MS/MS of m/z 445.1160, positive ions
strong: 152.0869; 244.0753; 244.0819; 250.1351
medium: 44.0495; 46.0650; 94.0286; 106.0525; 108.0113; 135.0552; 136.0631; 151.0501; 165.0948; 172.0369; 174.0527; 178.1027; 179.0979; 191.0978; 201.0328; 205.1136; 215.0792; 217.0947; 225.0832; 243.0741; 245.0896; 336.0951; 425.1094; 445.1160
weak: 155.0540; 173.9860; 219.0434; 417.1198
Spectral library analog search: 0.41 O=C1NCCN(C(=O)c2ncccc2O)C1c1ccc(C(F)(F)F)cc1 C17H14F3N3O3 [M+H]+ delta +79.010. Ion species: [M+H]+. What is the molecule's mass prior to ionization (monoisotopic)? 444.1079. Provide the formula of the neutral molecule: C18H19F3N4O4S. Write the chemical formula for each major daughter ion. 244.0753 C9H14N3O3S+; 243.0741 C11H10F3N2O+; 217.0947 C10H12F3N2+; 215.0792 C10H10F3N2+; 174.0527 C8H7F3N+; 136.0631 C7H8N2O+; 94.0286 C5H4NO+; 46.0650 C2H8N+. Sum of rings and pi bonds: 10. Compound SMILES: CN(C)S(=O)(=O)c1c[nH]c(C(=O)N2CCNC(=O)C2c2ccc(C(F)(F)F)cc2)c1. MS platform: Orbitrap ID-X, MSn scans merged into one pseudo-MS2. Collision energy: merged NCE 20/30/40/60.
